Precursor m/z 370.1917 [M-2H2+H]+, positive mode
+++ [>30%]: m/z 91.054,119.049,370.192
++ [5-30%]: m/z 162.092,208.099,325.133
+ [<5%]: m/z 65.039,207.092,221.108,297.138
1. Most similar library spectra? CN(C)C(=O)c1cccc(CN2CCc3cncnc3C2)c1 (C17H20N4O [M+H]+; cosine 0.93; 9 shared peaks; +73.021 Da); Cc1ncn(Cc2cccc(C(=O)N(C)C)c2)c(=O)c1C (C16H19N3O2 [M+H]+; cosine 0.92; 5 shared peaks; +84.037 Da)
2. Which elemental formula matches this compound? C24H27N3O
3. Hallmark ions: 91.054 = benzyl/tropylium
4. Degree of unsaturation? 13
5. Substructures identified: amide; tertiary amine; benzene ring; indole
6. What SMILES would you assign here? Cc1[nH]c2ccccc2c1C1=CCN(Cc2cccc(C(=O)N(C)C)c2)CC1
7. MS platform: Bruker timsTOF Pro 2
8. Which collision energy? stepped 20/40/60 eV
9. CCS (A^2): 200.8
